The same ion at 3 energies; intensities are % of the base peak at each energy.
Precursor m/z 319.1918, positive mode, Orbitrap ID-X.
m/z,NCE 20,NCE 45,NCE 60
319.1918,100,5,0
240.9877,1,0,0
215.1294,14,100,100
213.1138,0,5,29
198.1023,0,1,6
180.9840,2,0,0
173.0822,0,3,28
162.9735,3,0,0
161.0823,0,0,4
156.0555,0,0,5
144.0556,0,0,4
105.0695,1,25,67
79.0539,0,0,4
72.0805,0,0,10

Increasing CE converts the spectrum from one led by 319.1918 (C20H23N4+) to one led by 215.1294 (C12H15N4+).
Question: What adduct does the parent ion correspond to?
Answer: [M+H]+
Question: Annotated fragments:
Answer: 215.1294 C12H15N4+, 213.1138 C12H13N4+, 173.0822 C9H9N4+, 105.0695 C8H9+, 72.0805 C4H10N+
Question: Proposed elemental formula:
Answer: C20H22N4
Question: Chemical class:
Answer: Benzodiazines
Question: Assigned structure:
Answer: CC(Nc1nc(N2CCCC2)nc2ccccc12)c1ccccc1
Question: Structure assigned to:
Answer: importazole
